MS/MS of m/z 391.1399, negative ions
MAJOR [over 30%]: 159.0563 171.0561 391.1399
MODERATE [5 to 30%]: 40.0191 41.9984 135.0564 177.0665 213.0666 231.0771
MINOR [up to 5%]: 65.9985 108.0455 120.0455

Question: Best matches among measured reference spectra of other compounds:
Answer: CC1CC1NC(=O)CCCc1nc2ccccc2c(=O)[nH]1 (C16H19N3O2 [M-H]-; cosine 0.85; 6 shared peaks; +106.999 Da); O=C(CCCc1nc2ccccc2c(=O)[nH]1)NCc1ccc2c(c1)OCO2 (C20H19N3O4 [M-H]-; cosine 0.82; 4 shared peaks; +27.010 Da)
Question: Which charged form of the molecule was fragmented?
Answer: [M-H]-
Question: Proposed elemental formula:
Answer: C21H20N4O4
Question: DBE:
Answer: 14
Question: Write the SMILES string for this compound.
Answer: CN1C(=O)COc2cc(NC(=O)CCCc3nc(=O)c4ccccc4[nH]3)ccc21
Question: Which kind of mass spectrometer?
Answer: Orbitrap ID-X, MSn scans merged into one pseudo-MS2
Question: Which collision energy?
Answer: merged NCE 20/40/45/60
